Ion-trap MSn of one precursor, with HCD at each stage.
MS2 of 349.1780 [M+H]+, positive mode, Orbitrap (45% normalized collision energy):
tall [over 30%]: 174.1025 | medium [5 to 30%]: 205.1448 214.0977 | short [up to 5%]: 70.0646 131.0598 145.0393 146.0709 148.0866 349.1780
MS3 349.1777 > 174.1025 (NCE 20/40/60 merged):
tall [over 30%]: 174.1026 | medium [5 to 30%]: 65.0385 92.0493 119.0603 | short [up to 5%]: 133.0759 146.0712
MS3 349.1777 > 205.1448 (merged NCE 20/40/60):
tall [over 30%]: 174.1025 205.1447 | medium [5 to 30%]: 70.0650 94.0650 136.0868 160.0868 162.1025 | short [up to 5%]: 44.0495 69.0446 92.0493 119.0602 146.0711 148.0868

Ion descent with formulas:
C19H21N6O+ -(C9H9N3O)-> C10H12N3+
C19H21N6O+ -(C8H4N2O)-> C11H17N4+
- Predicted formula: C19H20N6O
- Putative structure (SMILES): CN(C(=O)c1n[nH]c2ccccc12)C1CN(c2cc3c(nn2)CCC3)C1
